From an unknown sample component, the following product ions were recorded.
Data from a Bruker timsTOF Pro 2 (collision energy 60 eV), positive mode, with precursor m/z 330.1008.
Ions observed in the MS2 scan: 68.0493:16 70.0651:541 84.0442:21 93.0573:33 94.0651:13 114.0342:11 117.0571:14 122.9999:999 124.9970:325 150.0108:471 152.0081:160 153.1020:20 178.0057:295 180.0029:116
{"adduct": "[M+H]+", "precursor_ion": "C17H17ClN3O2+", "formula": "C17H16ClN3O2", "rdbe": "11", "groups": "amide; benzene ring; indole; pyrrolidine; aryl chloride", "smiles": "c1(Cl)ccc2[nH]c(C(=O)N3CCCC3c3cc(C)on3)cc2c1"}
